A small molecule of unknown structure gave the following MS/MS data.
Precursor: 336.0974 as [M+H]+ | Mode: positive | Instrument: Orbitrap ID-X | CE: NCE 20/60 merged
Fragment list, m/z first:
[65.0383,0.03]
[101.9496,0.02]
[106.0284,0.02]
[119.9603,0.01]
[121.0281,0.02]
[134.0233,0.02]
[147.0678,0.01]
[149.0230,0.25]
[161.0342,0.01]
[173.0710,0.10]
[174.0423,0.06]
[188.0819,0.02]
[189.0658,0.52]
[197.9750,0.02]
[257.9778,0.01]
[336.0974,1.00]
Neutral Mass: 335.0906
Precursor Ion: C18H14N3O4+
Fragments: 174.0423 C9H6N2O2+
Formula: C18H13N3O4
Rdbe: 14
Groups: benzene ring
Smiles: CCc1nc2cc(-c3noc(-c4ccc5c(c4)OCO5)n3)ccc2o1
Name: 5-[5-(2H-1,3-BENZODIOXOL-5-YL)-1,2,4-OXADIAZOL-3-YL]-2-ETHYL-1,3-BENZOXAZOLE
